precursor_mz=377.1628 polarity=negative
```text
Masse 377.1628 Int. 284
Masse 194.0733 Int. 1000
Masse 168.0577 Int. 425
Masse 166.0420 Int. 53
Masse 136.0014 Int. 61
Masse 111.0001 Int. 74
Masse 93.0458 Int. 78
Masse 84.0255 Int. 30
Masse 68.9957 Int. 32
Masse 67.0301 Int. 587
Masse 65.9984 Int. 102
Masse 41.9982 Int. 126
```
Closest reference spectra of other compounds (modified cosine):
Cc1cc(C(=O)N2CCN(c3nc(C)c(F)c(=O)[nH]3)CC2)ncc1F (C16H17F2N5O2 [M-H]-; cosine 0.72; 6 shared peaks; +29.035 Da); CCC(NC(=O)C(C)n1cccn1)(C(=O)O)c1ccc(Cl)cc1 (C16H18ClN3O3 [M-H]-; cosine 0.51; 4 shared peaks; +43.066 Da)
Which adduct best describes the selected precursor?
[M-H]-
State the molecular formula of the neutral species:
C18H23FN4O4
Elemental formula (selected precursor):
C18H22FN4O4-
Compound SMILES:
Cc1nc(N2CCN(C(=O)c3ccc(COC(C)C)o3)CC2)[nH]c(=O)c1F
Instrument:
Orbitrap ID-X, MSn scans merged into one pseudo-MS2
Which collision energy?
NCE 20/40/45/60 merged
